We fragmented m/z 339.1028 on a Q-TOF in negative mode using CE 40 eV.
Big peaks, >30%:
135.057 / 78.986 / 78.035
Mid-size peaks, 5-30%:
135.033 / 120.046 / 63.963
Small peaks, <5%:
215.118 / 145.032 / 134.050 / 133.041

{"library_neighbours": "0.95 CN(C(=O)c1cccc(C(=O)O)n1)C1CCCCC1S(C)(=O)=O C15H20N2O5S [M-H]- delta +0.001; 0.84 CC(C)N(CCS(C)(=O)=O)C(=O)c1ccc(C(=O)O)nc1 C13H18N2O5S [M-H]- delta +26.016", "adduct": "[M-H]-", "formula": "C15H20N2O5S", "fragments": "135.057 C7H7N2O-, 135.033 C7H5NO2-, 78.986 CH3O2S-, 78.035 C5H4N-, 63.963 O2S-", "smiles": "CN(C(=O)c1ccc(C(=O)O)nc1)C1CCCCC1S(C)(=O)=O"}
